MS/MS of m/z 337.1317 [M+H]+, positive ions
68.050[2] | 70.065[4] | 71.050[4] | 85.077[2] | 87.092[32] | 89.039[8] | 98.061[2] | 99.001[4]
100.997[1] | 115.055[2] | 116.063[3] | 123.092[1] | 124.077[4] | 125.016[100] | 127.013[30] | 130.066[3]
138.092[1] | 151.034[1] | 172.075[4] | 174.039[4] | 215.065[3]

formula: C17H21ClN2O3
fragments: 125.016 C7H6Cl+, 89.039 C7H5+, 87.092 C4H11N2+
diagnostic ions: 125.016 = chlorobenzyl
smiles: O=C(Cc1ccc(Cl)cc1)N1CCN(C(=O)C2(O)CCC2)CC1
instrument: Bruker timsTOF Pro 2
collision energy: 60 eV
ccs: 182.3
